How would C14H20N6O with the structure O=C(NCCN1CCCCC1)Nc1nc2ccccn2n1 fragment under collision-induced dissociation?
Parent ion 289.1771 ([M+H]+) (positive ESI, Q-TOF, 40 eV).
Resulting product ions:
**high (> 30 %)** 161.047 [C7H5N4O+]
**mid (5–30 %)** 112.113 [C7H14N+]; 135.067 [C6H7N4+]; 155.119 [C8H15N2O+]; 204.089 [C9H10N5O+]
